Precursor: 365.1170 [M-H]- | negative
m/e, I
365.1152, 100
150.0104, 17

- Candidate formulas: C10H17ClF2N10O (-0.2 ppm), C20H19ClN4O (-1.3 ppm), C11H25Cl2FN4O4 (+1.6 ppm), C17H22N2O5S (-1.8 ppm), C13H25ClF2O7 (-3.9 ppm); 57 CHNOPSFCl formulas within 5 ppm
- Formula: C20H19ClN4O
- What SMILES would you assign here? CCCn1cnc2cc(CNC(=O)c3cc4cc(Cl)ccc4[nH]3)ccc21
- Assigned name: 5-CHLORO-N-[(1-PROPYL-1H-1,3-BENZODIAZOL-5-YL)METHYL]-1H-INDOLE-2-CARBOXAMIDE
- Instrument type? Orbitrap ID-X
- Which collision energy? NCE 20%
